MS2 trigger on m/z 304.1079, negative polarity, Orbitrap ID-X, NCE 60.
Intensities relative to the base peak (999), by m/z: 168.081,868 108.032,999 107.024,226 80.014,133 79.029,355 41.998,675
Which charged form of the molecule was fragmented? [M-H]-. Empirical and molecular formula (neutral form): C18H15N3O2. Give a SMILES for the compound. O=C(NN=Cc1ccoc1)c1cc(C2CC2)nc2ccccc12.
